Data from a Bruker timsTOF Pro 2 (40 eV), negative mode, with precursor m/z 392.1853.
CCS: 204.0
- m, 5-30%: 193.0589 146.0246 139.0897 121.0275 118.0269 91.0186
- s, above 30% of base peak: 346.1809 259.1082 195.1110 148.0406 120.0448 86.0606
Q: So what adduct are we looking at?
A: [M+HCOO]-
Q: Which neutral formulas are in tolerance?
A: C16H30FN3S2 (+1.7 ppm), C11H25N9O2S (+5.5 ppm), C18H25N3O4 (+7.5 ppm), C13H26FN7OS (-9.4 ppm); 35 CHNOPSFCl formulas within 10 ppm
Q: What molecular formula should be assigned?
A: C18H25N3O4
Q: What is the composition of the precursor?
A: C19H26N3O6-
Q: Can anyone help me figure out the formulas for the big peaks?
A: 346.1809 C18H24N3O4-, 148.0406 C8H6NO2-, 146.0246 C8H4NO2-, 120.0448 C7H6NO-, 86.0606 C4H8NO-
Q: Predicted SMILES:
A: CC(C)C(=O)N1CCC(NC(=O)NCc2ccc3c(c2)OCO3)CC1
